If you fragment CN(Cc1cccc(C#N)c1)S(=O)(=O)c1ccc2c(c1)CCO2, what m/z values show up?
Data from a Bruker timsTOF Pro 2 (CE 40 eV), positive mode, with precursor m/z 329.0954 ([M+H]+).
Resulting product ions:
119.0497:100,
116.0499:37,
135.0446:34,
91.0544:26,
183.0118:13,
89.0387:4,
147.0558:4,
235.1004:3,
133.0650:3,
234.0927:2,
107.0493:2
CCS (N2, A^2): 171.6
